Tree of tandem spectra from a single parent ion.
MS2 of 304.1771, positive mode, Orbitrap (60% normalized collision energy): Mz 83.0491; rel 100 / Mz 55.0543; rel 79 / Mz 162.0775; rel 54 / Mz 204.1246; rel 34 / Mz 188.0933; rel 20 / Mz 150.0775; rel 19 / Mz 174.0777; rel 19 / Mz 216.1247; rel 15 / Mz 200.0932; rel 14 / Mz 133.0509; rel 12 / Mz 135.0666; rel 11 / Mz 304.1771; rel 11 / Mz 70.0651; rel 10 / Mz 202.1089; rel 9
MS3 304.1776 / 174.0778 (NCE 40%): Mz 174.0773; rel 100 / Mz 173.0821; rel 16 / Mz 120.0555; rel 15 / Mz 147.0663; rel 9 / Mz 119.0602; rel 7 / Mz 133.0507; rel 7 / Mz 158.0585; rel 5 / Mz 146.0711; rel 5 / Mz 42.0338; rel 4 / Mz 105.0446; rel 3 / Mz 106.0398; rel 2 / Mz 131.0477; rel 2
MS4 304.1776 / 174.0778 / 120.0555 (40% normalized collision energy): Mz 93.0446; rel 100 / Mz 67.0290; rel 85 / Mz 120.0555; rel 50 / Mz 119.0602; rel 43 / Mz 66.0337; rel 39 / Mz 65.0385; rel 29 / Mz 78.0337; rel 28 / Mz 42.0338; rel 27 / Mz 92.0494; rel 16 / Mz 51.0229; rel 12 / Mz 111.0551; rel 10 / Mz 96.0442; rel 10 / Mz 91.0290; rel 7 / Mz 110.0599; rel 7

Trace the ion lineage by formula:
C15H22N5O2+, minus C7H14O2 gives C8H8N5+, minus C2H2N2 gives C6H6N3+
adduct	[M+H]+
formula	C15H21N5O2
smiles	Cn1ncc2c(N3CC(C)(C)OC4(CCOC4)C3)ncnc21
